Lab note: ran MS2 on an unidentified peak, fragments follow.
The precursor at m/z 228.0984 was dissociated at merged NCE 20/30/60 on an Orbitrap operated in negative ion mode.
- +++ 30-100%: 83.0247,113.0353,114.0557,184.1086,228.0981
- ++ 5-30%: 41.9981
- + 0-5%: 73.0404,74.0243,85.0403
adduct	[M-H]-
formula	C9H15N3O4
smiles	NCC(=O)NCC(=O)N1CCCC1C(=O)O
name	H-Gly-Gly-Pro-OH
